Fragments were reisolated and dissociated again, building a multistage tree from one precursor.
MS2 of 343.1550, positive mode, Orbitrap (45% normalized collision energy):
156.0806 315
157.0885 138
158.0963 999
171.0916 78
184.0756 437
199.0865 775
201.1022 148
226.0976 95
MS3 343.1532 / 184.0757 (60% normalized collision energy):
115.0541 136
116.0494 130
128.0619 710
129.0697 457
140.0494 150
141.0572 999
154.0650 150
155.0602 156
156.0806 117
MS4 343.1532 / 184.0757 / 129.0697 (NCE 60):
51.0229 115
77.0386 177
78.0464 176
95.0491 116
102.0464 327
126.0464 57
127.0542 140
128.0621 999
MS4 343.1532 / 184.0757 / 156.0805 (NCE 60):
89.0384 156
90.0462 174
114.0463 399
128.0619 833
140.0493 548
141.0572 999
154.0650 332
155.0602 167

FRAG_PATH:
C21H19N4O+, minus C9H9N3 gives C12H10NO+, minus C2HNO gives C10H9+
C21H19N4O+, minus C9H9N3 gives C12H10NO+, minus CO gives C11H10N+
{"adduct": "[M+H]+", "formula": "C21H18N4O", "smiles": "c1(C)ccc2nc(C)c(C(=O)NN=Cc3c[nH]c4ccccc34)cc2c1"}
